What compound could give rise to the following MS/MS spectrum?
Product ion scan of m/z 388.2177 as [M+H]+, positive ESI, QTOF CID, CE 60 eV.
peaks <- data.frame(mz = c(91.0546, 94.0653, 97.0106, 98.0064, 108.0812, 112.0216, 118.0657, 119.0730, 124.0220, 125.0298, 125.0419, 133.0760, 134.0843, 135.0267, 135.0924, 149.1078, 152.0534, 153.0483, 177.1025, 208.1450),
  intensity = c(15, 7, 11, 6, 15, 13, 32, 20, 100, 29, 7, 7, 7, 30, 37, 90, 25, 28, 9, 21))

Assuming [M+H]+, subtracting the adduct gives 388.2177 - 1.0073 = 387.2104 Da for the neutral.
Within 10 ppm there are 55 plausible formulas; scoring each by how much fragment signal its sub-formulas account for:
C17H30FN5O2S 0.0 ppm, 100%
C18H34N3O2PS -1.3 ppm, 100%
C20H29N5OS +2.9 ppm, 100%
C17H33N5OS2 -5.8 ppm, 100%
Fragment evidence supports C20H29N5OS and C17H33N5OS2 equally; accepted formula C20H29N5OS at +2.9 ppm with RDBE 9.
Interpreting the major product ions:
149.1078 C9H13N2+, loss of C11H17N3OS
135.0924 C8H11N2+, loss of C12H19N3OS
135.0267 C8H7S+, loss of C12H23N5O
124.0220 C6H6NS+, loss of C14H24N4O
118.0657 C8H8N+, loss of C12H22N4OS
Annotation: Cc1nn(C)c(C)c1C1C(CNCc2cnc(C3CCC3)s2)CC(=O)N1C, C20H29N5OS
